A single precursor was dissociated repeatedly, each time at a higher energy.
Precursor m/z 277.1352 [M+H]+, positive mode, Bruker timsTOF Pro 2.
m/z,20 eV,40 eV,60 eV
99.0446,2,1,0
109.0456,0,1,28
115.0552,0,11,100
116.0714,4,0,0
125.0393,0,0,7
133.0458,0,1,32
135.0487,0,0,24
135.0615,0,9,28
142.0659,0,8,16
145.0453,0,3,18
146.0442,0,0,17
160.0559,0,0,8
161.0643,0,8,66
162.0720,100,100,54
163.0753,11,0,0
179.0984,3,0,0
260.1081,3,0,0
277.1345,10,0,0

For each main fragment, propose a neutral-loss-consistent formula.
162.0720 C10H9FN+; 161.0643 C10H8FN+; 145.0453 C10H6F+; 135.0487 C8H6FN+; 133.0458 C9H6F+; 109.0456 C7H6F+
Neutral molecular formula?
C15H17FN2O2
Tentative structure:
O=C(NCCc1c[nH]c2cc(F)ccc12)C1CCOC1
Compound:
N-[2-(6-fluoro-1H-indol-3-yl)ethyl]oxolane-3-carboxamide
